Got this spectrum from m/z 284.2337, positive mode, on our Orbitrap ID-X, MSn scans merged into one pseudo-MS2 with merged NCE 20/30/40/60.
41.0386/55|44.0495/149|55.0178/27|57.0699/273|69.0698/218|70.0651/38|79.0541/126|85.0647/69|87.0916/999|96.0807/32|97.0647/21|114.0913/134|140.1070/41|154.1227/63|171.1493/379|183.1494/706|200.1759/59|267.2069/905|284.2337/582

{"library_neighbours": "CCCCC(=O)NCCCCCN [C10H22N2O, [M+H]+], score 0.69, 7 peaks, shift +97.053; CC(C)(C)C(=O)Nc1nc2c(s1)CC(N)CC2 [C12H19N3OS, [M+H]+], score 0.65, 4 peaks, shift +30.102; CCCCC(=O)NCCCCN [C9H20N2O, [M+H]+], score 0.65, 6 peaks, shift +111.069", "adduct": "[M+H]+", "neutral_mass": "283.2260", "formula": "C15H29N3O2", "precursor_ion": "C15H30N3O2+", "fragments": "267.2069 C15H27N2O2+; 183.1494 C10H19N2O+; 171.1493 C9H19N2O+; 114.0913 C6H12NO+; 87.0916 C4H11N2+; 69.0698 C5H9+; 57.0699 C4H9+; 44.0495 C2H6N+", "groups": "amide, primary amine, piperazine", "smiles": "CC(C)CC(=O)N1CCN(C(=O)CCCCCN)CC1"}
